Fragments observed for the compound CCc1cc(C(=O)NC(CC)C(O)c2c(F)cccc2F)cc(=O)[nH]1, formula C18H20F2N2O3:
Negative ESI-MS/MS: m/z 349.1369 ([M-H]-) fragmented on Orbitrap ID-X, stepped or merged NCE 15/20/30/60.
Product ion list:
moz=235.108; rel=100; id=C12H15N2O3- / moz=93.014; rel=28; id=C6H2F- / moz=113.020; rel=18; id=C6H3F2- /
moz=122.061; rel=15; id=C7H8NO- / moz=329.130; rel=11; id=C18H18FN2O3- / moz=166.050; rel=8 /
moz=94.066; rel=5; id=C6H8N- / moz=206.069; rel=4; id=C10H10N2O3-
